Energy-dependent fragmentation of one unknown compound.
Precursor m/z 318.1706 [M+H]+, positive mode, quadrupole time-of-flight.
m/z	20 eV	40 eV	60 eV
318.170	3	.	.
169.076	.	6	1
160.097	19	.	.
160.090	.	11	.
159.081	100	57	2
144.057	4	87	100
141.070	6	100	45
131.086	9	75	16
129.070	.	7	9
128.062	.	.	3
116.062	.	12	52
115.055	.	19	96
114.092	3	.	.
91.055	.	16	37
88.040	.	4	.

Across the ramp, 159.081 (C11H11O+) is the base peak at the low end and 144.057 (C10H8O+) at the high end.
{"fragments": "160.097 C7H14NO3+; 160.090 C11H12O+; 159.081 C11H11O+; 144.057 C10H8O+; 141.070 C11H9+; 131.086 C10H11+; 116.062 C9H8+; 115.055 C9H7+", "formula": "C18H23NO4", "smiles": "Cc1ccccc1C1CC1C(=O)N(CC(=O)O)C1CCOCC1"}
